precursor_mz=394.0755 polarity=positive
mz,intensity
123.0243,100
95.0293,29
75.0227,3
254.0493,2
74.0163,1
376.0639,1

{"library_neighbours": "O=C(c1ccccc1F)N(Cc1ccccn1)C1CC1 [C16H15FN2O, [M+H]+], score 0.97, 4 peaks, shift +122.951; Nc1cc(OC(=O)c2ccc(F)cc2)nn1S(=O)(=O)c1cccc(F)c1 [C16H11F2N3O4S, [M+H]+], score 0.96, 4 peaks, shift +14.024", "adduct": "[M+H]+", "formula": "C21H13ClFN3O2", "fragments": "123.0243 C7H4FO+; 95.0293 C6H4F+", "smiles": "c1(C(=O)Nc2ccc(Cl)cc2-c2nc3ccccc3nc2O)ccccc1F", "instrument": "Bruker timsTOF Pro 2", "collision_energy": "40 eV", "ccs": "190.3"}
